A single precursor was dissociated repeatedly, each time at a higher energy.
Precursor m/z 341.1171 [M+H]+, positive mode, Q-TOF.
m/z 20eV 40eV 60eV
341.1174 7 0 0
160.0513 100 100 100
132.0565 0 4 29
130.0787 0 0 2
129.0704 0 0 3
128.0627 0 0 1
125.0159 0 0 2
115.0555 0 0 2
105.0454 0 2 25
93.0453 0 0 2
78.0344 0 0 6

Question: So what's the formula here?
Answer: C18H17ClN4O
Question: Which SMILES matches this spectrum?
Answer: Cc1ccn2ncc(C(=O)NC3CC(c4cccc(Cl)c4)C3)c2n1
